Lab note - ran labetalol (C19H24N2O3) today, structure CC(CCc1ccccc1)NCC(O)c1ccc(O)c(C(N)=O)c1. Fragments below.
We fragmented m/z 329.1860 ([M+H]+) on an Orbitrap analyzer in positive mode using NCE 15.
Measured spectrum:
strong (>30%): 311.1756 [C19H23N2O2+]
medium (5-30%): 162.0551 [C9H8NO2+] 179.0818 [C9H11N2O2+] 207.1131 [C11H15N2O2+] 294.1493 [C19H20NO2+] 329.1860 [C19H25N2O3+]
weak (<5%): 91.0543 [C7H7+] 312.1596 [C19H22NO3+]
